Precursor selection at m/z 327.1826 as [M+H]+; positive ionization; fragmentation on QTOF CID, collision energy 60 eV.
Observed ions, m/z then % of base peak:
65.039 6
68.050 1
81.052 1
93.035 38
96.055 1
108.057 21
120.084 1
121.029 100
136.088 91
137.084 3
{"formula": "C18H22N4O2", "name": "4-(cyclopropylmethoxy)-N-(2-{5H,6H,7H-pyrrolo[2,1-c][1,2,4]triazol-3-yl}ethyl)benzamide", "smiles": "O=C(NCCc1nnc2n1CCC2)c1ccc(OCC2CC2)cc1"}
